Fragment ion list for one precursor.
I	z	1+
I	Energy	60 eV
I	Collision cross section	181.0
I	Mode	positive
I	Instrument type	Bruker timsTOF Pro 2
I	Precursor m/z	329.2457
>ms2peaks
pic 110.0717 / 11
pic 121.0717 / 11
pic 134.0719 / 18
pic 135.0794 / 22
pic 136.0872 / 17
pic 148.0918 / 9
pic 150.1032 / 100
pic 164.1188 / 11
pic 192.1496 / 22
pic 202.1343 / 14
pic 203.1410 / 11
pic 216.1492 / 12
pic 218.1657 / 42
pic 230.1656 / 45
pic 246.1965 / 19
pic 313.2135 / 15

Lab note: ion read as [M+H]+, so M = 329.2457 - 1.0073 = 328.2384 Da.
Candidate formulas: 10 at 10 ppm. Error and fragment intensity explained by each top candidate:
C15H29FN6O -0.8 ppm, 55%
C18H28N6 +2.7 ppm, 95%
C22H32O2 -5.5 ppm, 66%
C17H32N2O4 +6.8 ppm, 33%
C15H32N6S -7.6 ppm, 48%
Fragment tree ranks C18H28N6 first (+2.7 ppm, RDBE 8).
Interpretation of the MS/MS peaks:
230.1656 C14H20N3+, loss of C4H9N3
218.1657 C13H20N3+, loss of C5H9N3
192.1496 C11H18N3+, loss of C7H11N3
150.1032 C8H12N3+, loss of C10H17N3
135.0794 C7H9N3+, loss of C11H20N3
Fragments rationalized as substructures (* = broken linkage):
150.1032 *CCCC(C*)c1nncn1C
Structure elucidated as CC(C)c1cc(N2CCCC(c3nncn3C)C2)nc(C(C)C)n1; its formula is C18H28N6.
